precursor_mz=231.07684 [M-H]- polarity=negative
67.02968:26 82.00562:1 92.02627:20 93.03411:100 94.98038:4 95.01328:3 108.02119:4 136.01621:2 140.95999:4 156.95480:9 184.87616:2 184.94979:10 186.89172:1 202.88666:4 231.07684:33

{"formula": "C12H12N2O3", "groups": "carboxylic acid; benzene ring; imidazole", "smiles": "O=C(O)c1ccc(OCCn2ccnc2)cc1", "name": "Dazoxiben", "instrument": "Orbitrap ID-X", "collision_energy": "stepped or merged NCE 20/30/60"}
